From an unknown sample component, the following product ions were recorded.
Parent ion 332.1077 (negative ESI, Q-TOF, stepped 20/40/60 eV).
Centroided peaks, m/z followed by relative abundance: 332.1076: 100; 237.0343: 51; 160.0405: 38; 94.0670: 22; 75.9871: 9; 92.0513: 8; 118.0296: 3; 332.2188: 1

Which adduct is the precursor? [M-H]-
Composition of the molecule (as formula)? C16H19N3O3S
Suggested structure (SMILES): CS(C)(=O)=NC(=O)c1ccc(NC(=O)C2(C#N)CCCC2)cc1
Record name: 4-(1-cyanocyclopentaneamido)-N-[dimethyl(oxo)-lambda6-sulfanylidene]benzamide
